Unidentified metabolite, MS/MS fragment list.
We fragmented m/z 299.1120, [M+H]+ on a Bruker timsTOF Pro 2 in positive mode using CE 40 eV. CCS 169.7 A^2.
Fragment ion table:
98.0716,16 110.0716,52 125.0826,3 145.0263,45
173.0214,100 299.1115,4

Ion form [M+H]+; neutral M computed as 299.1120 - 1.0073 = 298.1047.
Taking C13H13F3N4O from the 38 candidates at 10 ppm (+1.9 ppm error, RDBE 8).
Observed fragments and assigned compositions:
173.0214 C8H4F3O+, loss of C5H10N4
145.0263 C7H4F3+, loss of C6H10N4O
110.0716 C5H8N3+, loss of C8H6F3NO
98.0716 C4H8N3+, loss of C9H6F3NO
The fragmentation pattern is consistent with Cc1nnc(CNC(=O)c2ccc(C(F)(F)F)cc2)n1C, formula C13H13F3N4O.
